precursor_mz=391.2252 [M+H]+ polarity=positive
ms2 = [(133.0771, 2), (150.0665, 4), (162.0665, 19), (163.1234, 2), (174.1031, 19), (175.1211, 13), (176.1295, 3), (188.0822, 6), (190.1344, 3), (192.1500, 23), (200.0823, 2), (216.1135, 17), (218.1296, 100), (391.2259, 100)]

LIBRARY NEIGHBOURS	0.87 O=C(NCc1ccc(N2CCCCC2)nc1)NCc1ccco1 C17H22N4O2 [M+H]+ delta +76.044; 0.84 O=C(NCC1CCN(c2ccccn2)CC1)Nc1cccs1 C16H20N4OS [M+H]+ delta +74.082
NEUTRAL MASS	390.2168
CANDIDATE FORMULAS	C10H29F2N10O2P (-0.4 ppm), C22H26N6O (+2.9 ppm), C15H33ClF2N4O3 (-7.7 ppm); 62 CHNOPSFCl formulas within 10 ppm
FORMULA	C22H26N6O
SMILES	Cn1cc(-c2ccccc2)c(NC(=O)NCc2ccnc(N3CCCCC3)c2)n1
INSTRUMENT	Bruker timsTOF Pro 2
COLLISION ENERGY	20/40/60 eV combined
CCS	207.8
